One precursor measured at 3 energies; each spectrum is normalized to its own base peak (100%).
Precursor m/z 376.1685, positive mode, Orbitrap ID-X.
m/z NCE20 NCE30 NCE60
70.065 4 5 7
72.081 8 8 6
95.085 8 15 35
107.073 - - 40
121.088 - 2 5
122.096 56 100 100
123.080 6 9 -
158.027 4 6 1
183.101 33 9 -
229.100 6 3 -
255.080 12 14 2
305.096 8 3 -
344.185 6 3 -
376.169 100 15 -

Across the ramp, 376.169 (C19H26N3O3S+) is the base peak at the low end and 122.096 (C8H12N+) at the high end.
{"adduct": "[M+H]+", "fragments": "255.080 C11H15N2O3S+; 122.096 C8H12N+; 107.073 C7H9N+", "formula": "C19H25N3O3S", "smiles": "Cc1cccc(NC(=O)c2[nH]c(C)c(S(=O)(=O)N3CCCC3)c2C)c1C", "name": "N-(2,3-DIMETHYLPHENYL)-3,5-DIMETHYL-4-(PYRROLIDINE-1-SULFONYL)-1H-PYRROLE-2-CARBOXAMIDE"}
